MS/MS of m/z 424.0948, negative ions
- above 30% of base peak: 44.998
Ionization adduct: [M+HCOO]-
If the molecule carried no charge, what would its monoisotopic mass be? 379.0967
Which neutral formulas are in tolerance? C17H19Cl2N5O (-0.2 ppm), C11H24F2N3O3PS2 (+0.3 ppm), C16H23Cl2NO5 (+3.3 ppm), C17H15F2N3O5 (-3.6 ppm); 73 CHNOPSFCl formulas within 5 ppm
Molecular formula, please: C17H19Cl2N5O
Which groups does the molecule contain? amide, tertiary amine, benzene ring, piperazine, aryl chloride
In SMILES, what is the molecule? O=C(CN1CCN(c2cnc3cc(Cl)c(Cl)cc3n2)CC1)NC1CC1
Instrument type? Orbitrap ID-X
Collision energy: NCE 15/20/60 merged
